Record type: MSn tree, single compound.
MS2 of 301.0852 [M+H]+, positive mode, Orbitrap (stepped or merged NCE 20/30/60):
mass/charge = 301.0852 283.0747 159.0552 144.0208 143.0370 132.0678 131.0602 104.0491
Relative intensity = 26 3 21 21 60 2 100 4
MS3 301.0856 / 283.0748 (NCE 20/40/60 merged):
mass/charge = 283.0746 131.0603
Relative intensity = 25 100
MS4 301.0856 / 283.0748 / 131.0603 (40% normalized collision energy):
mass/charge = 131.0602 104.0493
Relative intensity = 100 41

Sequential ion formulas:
C15H14ClN4O+, minus H2O gives C15H12ClN4+, minus C7H5ClN2 gives C8H7N2+
Question: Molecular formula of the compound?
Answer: C15H13ClN4O
Question: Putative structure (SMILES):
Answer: O=C(Cc1c[nH]c2ncccc12)NCc1cc(Cl)ccn1
